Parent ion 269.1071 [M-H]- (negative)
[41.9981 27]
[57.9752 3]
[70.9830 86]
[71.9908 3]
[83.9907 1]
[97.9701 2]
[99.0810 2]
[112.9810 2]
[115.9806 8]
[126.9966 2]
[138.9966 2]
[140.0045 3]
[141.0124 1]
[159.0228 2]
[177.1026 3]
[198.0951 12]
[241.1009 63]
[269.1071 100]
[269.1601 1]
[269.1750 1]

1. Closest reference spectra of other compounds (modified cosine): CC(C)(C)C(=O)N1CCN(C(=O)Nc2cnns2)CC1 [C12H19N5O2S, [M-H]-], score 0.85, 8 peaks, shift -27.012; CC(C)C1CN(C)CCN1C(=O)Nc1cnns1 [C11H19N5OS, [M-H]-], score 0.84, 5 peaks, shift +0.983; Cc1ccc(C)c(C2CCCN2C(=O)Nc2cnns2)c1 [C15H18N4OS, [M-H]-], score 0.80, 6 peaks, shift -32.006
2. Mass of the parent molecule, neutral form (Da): 270.1150
3. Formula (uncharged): C11H18N4O2S
4. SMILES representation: C1COCC(CC(C)C)N1C(=O)Nc1cnns1
5. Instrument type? Orbitrap ID-X
6. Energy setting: NCE 20
